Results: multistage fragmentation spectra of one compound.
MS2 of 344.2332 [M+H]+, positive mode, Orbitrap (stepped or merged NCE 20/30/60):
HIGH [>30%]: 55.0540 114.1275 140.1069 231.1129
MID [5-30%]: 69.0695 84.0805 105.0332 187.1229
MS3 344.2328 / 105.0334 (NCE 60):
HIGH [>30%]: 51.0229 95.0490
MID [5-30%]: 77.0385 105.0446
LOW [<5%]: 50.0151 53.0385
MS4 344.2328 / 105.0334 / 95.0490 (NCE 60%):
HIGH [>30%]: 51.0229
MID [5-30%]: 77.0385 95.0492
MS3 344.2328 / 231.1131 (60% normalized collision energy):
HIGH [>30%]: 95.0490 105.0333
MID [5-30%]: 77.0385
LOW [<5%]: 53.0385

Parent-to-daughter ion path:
C20H30N3O2+, minus C13H25N3O gives C7H5O+
C20H30N3O2+, minus C7H15N gives C13H15N2O2+
What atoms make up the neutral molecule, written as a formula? C20H29N3O2. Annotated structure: CC(C)C1CCCN1C(=O)NC1CCN(C(=O)c2ccccc2)CC1.
